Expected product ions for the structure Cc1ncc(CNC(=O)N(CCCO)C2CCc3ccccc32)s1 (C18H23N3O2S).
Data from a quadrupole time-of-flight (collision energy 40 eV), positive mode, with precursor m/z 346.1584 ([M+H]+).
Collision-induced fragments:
**>30%** 117.070, 155.028
**5-30%** 112.022, 100.022, 115.055, 76.076
**<5%** 91.054, 88.022
